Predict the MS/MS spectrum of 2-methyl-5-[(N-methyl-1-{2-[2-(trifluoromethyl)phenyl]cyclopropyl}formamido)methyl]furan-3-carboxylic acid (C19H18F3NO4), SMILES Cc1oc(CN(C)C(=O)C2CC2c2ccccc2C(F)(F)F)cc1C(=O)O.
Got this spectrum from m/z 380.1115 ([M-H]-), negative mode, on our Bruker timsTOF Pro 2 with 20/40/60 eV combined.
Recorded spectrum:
strong (>30%): 336.122 380.111
medium (5-30%): 109.017 124.040 124.077 242.078 282.074
weak (<5%): 110.025 122.061 145.027 159.042 164.072 270.075
CCS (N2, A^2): 196.1
